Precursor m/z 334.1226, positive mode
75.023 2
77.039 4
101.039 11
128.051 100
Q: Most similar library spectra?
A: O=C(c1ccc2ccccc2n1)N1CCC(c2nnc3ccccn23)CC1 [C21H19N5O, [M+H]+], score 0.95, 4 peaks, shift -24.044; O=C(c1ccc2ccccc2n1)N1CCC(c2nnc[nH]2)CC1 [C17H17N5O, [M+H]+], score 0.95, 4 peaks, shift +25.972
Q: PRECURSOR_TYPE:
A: [M+H]+
Q: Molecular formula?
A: C16H19N3O3S
Q: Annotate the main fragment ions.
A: 128.051 C9H6N+; 77.039 C6H5+
Q: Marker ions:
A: 77.039 = phenyl
Q: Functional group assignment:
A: amide, sulfonamide, benzene ring, pyridine, piperazine
Q: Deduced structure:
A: CCS(=O)(=O)N1CCN(C(=O)c2nccc3ccccc23)CC1
Q: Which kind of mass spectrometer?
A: Bruker timsTOF Pro 2
Q: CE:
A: 60 eV
Q: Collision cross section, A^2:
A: 169.1
